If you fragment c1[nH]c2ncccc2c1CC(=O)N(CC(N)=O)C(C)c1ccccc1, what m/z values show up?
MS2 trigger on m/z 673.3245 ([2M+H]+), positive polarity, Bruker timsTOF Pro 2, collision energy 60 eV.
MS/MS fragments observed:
30-100%	131.0620 [C8H7N2+] / 159.0565 [C9H7N2O+] / 188.0841 / 216.0758 [C11H10N3O2+] / 233.1040 [C11H13N4O2+] / 337.1671 [C19H21N4O2+]
5-30%	104.0495 / 105.0714 [C8H9+] / 179.1181 [C10H15N2O+]
